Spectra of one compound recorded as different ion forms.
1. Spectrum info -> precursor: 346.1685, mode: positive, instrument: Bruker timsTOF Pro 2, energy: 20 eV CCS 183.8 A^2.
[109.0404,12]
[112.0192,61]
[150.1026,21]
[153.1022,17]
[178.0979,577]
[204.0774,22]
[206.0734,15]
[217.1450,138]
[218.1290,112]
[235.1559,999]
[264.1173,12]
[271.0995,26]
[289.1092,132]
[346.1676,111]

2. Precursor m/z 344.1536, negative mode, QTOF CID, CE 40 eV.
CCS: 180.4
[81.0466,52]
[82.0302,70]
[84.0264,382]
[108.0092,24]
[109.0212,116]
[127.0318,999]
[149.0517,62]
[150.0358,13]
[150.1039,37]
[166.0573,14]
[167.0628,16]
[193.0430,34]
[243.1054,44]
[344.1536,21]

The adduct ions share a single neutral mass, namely 345.1612 from 346.1685 as [M+H]+; 345.1609 from 344.1536 as [M-H]-.
Which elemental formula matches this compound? C17H20FN5O2
Fragment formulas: from the [M+H]+ precursor, 289.1092 C14H14FN4O2+, 235.1559 C12H19N4O+, 218.1290 C12H16N3O+, 217.1450 C12H17N4+, 178.0979 C9H12N3O+
Annotation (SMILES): Cn1nccc1C1C(NC(=O)c2cc(F)c[nH]2)CCC(=O)N1C1CC1
